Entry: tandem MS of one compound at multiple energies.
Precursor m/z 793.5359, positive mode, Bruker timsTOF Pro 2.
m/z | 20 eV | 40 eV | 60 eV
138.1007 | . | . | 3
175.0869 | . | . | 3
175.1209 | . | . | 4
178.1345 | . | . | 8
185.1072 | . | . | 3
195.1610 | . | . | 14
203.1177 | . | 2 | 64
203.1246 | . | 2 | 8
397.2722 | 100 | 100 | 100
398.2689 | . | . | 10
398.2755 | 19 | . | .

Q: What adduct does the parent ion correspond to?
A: [2M+H]+
Q: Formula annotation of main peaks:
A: 397.2722 C22H33N6O+, 203.1177 C12H15N2O+, 195.1610 C10H19N4+
Q: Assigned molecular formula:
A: C22H32N6O
Q: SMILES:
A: CCC(NC(=O)C1CCN(c2ccc(C)cn2)CC1)c1nnc2n1CCCCC2
